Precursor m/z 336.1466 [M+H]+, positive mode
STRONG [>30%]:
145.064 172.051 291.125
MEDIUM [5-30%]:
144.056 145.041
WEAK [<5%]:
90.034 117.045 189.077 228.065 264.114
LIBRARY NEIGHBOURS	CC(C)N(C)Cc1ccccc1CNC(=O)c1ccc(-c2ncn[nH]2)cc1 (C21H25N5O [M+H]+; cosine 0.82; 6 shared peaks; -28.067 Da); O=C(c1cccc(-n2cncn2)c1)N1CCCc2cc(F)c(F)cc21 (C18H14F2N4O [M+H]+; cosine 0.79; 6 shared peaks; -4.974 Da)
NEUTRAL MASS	335.1382
FORMULA	C18H17N5O2
FRAGMENTS	291.125 C17H15N4O+; 172.051 C9H6N3O+; 144.056 C8H6N3+
SMILES	NC(=O)C(Cc1ccccc1)NC(=O)c1cccc(-n2cncn2)c1
INSTRUMENT	Bruker timsTOF Pro 2
COLLISION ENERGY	40 eV
CCS	192.1
